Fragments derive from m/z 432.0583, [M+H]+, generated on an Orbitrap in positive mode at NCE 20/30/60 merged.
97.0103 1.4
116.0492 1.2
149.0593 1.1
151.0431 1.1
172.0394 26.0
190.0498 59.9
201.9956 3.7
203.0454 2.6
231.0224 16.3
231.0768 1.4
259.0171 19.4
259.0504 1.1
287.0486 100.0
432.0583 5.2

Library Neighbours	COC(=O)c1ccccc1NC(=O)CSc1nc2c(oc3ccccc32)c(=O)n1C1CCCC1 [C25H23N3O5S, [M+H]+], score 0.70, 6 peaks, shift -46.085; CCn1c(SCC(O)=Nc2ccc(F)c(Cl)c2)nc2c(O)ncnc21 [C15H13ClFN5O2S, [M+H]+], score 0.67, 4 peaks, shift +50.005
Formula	C20H15ClFN3O3S
Smiles	CCn1c(SCC(=O)Nc2ccc(F)c(Cl)c2)nc2c(oc3ccccc32)c1=O
